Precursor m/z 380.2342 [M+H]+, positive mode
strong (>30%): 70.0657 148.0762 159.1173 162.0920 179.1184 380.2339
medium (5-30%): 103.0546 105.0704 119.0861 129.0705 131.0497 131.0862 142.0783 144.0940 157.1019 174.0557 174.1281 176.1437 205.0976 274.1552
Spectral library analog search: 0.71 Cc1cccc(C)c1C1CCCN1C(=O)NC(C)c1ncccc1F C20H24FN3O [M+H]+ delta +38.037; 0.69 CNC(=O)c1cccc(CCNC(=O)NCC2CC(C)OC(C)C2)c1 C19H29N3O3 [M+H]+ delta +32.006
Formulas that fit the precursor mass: C17H35Cl2N5 (-0.1 ppm), C13H30FN9OS (-2.3 ppm), C23H29N3O2 (+2.5 ppm), C16H26FN9O (+6.6 ppm), C18H27F2N7 (-7.1 ppm); 35 CHNOPSFCl formulas within 10 ppm
Determine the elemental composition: C23H29N3O2
Structural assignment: N1(C(=O)NCCc2cccc(C(=O)NC)c2)CCCC1c1c(C)cccc1C
Instrument: Bruker timsTOF Pro 2
Collision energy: 20/40/60 eV combined
CCS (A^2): 184.1
